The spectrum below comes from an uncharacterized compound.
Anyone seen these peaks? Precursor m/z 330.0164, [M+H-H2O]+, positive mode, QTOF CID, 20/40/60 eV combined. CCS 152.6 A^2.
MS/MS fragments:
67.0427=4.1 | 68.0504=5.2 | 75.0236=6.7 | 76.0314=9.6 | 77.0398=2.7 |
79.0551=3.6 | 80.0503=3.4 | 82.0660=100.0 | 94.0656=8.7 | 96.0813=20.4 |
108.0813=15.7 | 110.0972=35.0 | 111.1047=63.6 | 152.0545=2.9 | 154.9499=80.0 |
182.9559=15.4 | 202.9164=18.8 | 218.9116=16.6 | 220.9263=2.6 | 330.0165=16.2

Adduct [M+H-H2O]+ -> M = 330.0164 + 17.0033 = 347.0197 Da
The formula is C13H18BrNO3S (+1.8 ppm, RDBE 5).
Assign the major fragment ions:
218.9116 C6H4BrO2S+, loss of C7H13N
202.9164 C6H4BrOS+, loss of C7H13NO
154.9499 C6H4Br+, loss of C7H13NO2S
111.1047 C7H13N+, loss of C6H4BrO2S
110.0972 C7H12N+, loss of C6H5BrO2S
108.0813 C7H10N+, loss of C6H7BrO2S
96.0813 C6H10N+, loss of C7H7BrO2S
82.0660 C5H8N+, loss of C8H9BrO2S
76.0314 C6H4+, loss of C7H13BrNO2S
The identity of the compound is CC(C)(O)CN(C1CC1)S(=O)(=O)c1ccccc1Br, formula C13H18BrNO3S.
